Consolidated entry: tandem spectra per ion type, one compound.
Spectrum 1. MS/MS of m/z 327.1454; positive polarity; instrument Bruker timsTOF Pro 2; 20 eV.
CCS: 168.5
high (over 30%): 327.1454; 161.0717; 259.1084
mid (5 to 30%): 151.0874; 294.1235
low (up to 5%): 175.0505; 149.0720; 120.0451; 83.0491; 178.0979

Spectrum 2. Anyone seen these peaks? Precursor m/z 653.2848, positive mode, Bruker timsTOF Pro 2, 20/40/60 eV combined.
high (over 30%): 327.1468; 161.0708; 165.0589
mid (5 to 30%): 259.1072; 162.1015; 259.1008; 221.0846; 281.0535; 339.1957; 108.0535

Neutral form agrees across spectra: 326.1381 from 327.1454 as [M+H]+; 326.1388 from 653.2848 as [2M+H]+.
FORMULA: C17H18N4O3
FRAGMENTS: from the [M+H]+ precursor, 294.1235 C17H16N3O2+; 259.1084 C14H15N2O3+; 161.0717 C9H9N2O+; 151.0874 C8H11N2O+
SMILES: COc1ccccc1-c1noc(C2OCCC2Cn2ccnc2)n1
